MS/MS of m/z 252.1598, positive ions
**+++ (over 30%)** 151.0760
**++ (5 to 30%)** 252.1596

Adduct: [M+H]+
Candidate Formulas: C14H21NO3 (+1.5 ppm), C11H22FNO4 (-3.0 ppm), C8H22N5O2P (+5.6 ppm); 8 CHNOPSFCl formulas within 10 ppm
Formula: C14H21NO3
Fragments: 151.0760 C9H11O2+
Groups: amide, furan
Smiles: Cc1oc(C(C)C)cc1C(=O)NCC1CCCO1
Instrument: Bruker timsTOF Pro 2
Collision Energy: 20 eV
Ccs: 163.6
